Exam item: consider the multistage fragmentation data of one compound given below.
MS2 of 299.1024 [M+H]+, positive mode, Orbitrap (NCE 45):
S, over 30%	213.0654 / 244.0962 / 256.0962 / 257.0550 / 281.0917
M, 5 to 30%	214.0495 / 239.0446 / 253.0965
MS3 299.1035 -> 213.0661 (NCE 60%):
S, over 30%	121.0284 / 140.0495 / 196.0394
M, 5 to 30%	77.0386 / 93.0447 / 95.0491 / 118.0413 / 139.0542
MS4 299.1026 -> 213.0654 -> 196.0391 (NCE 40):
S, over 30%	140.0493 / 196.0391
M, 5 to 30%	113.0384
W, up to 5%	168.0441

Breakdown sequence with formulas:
C16H15N2O4+ -(C4H6O2)-> C12H9N2O2+ -(H3N)-> C12H6NO2+
1. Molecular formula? C16H14N2O4
2. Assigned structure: CC(C)c1ccc2oc3nc(N)c(C(=O)O)cc3c(=O)c2c1
3. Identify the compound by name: amlexanox
